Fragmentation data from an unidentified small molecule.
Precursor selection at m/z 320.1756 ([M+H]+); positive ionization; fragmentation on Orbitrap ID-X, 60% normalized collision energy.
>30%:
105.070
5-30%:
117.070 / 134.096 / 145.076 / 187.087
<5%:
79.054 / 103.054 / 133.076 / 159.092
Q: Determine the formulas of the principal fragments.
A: 187.087 C11H11N2O+; 134.096 C9H12N+; 105.070 C8H9+
Q: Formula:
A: C20H21N3O
Q: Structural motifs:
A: lactam; benzene ring; imidazole
Q: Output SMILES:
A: C1C(c2nc3ccccc3n2C)CC(=O)N1CCc1ccccc1
